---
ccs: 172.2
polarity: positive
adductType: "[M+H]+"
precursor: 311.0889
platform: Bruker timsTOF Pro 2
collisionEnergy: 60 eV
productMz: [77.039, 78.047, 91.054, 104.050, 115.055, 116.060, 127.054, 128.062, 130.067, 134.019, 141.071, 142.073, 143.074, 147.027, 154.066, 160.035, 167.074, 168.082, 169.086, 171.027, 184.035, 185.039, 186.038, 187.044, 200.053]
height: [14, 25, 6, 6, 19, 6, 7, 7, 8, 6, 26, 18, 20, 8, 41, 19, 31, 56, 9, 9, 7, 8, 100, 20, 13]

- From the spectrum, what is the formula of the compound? C14H18N2O2S2
- SMILES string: S(=O)(=O)(Nc1cccc(CN(C)C)c1)c1ccc(C)s1
